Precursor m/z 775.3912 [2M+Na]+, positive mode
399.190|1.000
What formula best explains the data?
C21H24N6O
MS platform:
Bruker timsTOF Pro 2
Collision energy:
40 eV
CCS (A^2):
276.4
